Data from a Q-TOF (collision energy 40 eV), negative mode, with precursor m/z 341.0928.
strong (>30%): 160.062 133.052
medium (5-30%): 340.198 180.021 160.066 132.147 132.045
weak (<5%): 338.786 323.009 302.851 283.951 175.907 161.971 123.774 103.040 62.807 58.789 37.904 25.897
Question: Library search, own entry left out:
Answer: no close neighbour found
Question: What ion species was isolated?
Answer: [M-H]-
Question: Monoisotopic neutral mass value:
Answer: 342.0996
Question: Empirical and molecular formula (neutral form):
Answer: C16H15ClN6O
Question: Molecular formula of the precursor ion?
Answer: C16H14ClN6O-
Question: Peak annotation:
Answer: 160.062 C7H6N5-, 132.045 C8H6NO-
Question: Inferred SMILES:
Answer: c1c(NC(=O)NCc2cc(Cl)ccc2C)cnn1-c1ncccn1
